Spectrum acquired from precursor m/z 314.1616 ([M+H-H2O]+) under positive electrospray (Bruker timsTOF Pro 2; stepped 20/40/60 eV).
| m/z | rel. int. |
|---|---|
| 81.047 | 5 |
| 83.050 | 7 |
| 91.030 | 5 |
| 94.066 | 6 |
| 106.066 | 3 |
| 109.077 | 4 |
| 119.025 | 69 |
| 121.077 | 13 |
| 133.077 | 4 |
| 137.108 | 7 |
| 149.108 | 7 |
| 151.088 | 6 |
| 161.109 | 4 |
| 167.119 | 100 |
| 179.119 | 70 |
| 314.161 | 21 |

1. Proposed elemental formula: C16H21N5O3
2. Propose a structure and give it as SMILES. CC(=O)NC1(c2nc(C)no2)CCN(C(=O)c2ccc(C)n2C)C1
